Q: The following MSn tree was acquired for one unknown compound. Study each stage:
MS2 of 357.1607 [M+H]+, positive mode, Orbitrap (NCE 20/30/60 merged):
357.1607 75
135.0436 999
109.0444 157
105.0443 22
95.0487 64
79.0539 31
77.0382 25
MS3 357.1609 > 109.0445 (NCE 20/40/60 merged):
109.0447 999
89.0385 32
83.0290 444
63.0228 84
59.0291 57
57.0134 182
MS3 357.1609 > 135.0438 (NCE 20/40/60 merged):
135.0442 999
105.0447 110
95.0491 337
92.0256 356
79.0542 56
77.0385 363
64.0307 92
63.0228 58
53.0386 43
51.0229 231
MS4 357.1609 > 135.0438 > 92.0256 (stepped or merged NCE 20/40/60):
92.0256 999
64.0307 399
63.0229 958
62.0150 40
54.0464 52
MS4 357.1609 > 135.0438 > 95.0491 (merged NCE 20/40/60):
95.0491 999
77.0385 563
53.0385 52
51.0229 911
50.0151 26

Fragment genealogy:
C20H22FN2O3+ -(C13H16N2O3)-> C7H6F+
C20H22FN2O3+ -(C12H15FN2O)-> C8H7O2+ -(C2H3O)-> C6H4O+
C20H22FN2O3+ -(C12H15FN2O)-> C8H7O2+ -(C2O)-> C6H7O+
Suggest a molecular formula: C20H21FN2O3. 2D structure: COc1ccccc1C(=O)NCC1CC(=O)N(Cc2ccc(F)cc2)C1.
